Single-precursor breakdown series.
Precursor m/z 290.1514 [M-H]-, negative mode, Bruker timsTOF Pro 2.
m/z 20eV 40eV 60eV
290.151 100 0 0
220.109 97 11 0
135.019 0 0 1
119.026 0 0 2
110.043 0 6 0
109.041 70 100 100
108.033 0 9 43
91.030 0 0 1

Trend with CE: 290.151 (C15H20N3O3-) dominant early, 109.041 (C5H5N2O-) dominant late.
{"formula": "C15H21N3O3", "smiles": "CCCC(=O)N1CCCCC1C(=O)Nc1cnccc1O", "name": "1-butanoyl-N-(4-hydroxypyridin-3-yl)piperidine-2-carboxamide"}
